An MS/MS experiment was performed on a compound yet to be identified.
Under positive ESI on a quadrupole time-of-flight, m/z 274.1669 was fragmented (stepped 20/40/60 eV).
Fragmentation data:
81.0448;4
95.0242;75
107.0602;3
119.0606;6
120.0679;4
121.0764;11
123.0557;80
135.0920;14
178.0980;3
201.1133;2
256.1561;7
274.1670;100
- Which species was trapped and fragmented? [M+H]+
- Anyone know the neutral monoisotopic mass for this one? 273.1590
- What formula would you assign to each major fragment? 256.1561 C14H18N5+; 135.0920 C8H11N2+; 123.0557 C6H7N2O+; 121.0764 C7H9N2+; 120.0679 C7H8N2+; 119.0606 C7H7N2+; 95.0242 C4H3N2O+; 81.0448 C4H5N2+
- Composition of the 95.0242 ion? C4H3N2O+
- Suggest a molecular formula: C14H19N5O
- how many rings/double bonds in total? 8
- Elucidated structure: CCn1cc(C(=O)NCC2CCn3ccnc3C2)cn1
- Identify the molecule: 1-ethyl-N-({5H,6H,7H,8H-imidazo[1,2-a]pyridin-7-yl}methyl)-1H-pyrazole-4-carboxamide
